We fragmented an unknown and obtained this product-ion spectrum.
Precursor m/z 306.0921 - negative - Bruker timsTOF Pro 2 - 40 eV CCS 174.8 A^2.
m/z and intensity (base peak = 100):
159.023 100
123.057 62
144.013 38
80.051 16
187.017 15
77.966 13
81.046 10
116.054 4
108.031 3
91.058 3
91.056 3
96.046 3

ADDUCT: [M-H]-
NEUTRAL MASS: 307.0991
PRECURSOR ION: C14H16N3O3S-
FRAGMENTS: 187.017 C6H7N2O3S-, 159.023 C5H7N2O2S-, 144.013 C5H6NO2S-, 123.057 C6H7N2O-, 80.051 C5H6N-
FORMULA: C14H17N3O3S
RDBE: 8
GROUPS: amide; sulfonamide; benzene ring
SMILES: Cc1ccc(CNS(=O)(=O)c2cc(C(N)=O)n(C)c2)cc1
